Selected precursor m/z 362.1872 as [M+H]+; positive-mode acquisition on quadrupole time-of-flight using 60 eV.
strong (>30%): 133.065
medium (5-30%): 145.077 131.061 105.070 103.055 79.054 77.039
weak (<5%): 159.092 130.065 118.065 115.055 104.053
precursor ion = C22H24N3O2+
fragments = 159.092 C10H11N2+, 145.077 C9H9N2+, 133.065 C9H9O+, 131.061 C8H7N2+, 105.070 C8H9+, 103.055 C8H7+, 79.054 C6H7+, 77.039 C6H5+
diagnostic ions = 77.039 = phenyl
formula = C22H23N3O2
rdbe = 13
groups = amide; aniline nitrogen; nitrile; benzene ring
smiles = N1(c2ccccc2C#N)CCCN(C(=O)Cc2ccc3c(c2)CCO3)CC1
name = 2-{4-[2-(2,3-dihydro-1-benzofuran-5-yl)acetyl]-1,4-diazepan-1-yl}benzonitrile
